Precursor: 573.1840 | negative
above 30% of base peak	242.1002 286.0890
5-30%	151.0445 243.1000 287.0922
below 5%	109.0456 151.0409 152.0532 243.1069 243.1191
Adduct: [2M-H]-
Formula: C16H14FNO3
Precursor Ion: C32H27F2N2O6-
Fragments: 286.0890 C16H13FNO3-
Smiles: Cc1ccc(C(=O)NCc2cccc(C(=O)O)c2)cc1F
Instrument: Bruker timsTOF Pro 2
Collision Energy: 40 eV
Ccs: 235.9
